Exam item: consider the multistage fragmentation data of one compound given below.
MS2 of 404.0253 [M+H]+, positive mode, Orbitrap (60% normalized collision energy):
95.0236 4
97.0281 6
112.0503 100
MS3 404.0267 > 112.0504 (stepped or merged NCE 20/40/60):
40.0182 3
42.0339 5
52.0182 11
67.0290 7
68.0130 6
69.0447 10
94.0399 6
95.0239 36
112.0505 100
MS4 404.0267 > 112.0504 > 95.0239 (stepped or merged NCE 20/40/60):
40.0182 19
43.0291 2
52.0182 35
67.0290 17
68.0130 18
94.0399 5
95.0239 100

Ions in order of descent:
C9H16N3O11P2+ -(C5H10O10P2)-> C4H6N3O+ -(H3N)-> C4H3N2O+
MolecularFormula: C9H15N3O11P2. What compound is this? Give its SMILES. Nc1ccn(C2OC(COP(=O)(O)OP(=O)(O)O)C(O)C2O)c(=O)n1. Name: Cytidine 5'-diphosphate. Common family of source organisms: Hominidae.
